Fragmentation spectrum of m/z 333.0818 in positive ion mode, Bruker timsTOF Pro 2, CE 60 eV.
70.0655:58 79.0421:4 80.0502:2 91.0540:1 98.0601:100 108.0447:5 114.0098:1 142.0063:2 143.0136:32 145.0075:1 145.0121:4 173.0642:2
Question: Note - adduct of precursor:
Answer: [M+H]+
Question: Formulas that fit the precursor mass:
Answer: C14H15ClF2N2O3 (+1.8 ppm), C12H14F2N4O3S (-2.8 ppm), C10H22ClN2O4PS (+5.7 ppm), C15H18F2O2S2 (+8.7 ppm); 88 CHNOPSFCl formulas within 10 ppm
Question: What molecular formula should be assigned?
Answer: C14H15ClF2N2O3
Question: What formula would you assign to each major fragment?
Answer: 108.0447 C6H6NO+, 98.0601 C5H8NO+, 79.0421 C5H5N+, 70.0655 C4H8N+
Question: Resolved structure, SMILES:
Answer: c1ccc(NC(=O)C2CCCC(=O)N2)c(OCC(F)F)c1Cl
Question: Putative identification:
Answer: (2R)-N-[3-chloro-2-(2,2-difluoroethoxy)phenyl]-6-oxopiperidine-2-carboxamide
